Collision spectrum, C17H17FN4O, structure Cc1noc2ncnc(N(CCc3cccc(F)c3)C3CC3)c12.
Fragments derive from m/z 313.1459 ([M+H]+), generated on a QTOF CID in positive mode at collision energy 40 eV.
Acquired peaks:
# LOW ABUNDANCE [0-5%]
203.093 [C10H11N4O+] / 189.078 [C9H9N4O+] / 176.073 / 161.056 / 151.062 [C6H7N4O+] / 150.068 / 147.055 / 145.050 [C7H5N4+] / 121.045 [C8H6F+] / 107.024
# LESS ABUNDANT [5-30%]
175.062 [C8H7N4O+] / 163.063 [C7H7N4O+] / 162.067 [C8H8N3O+] / 148.055 [C9H7FN+] / 136.052 [C6H6N3O+] / 135.057 / 109.045 [C7H6F+] / 77.039
# ABUNDANT [30-100%]
123.061 [C8H8F+] / 103.055
CCS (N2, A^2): 166.9
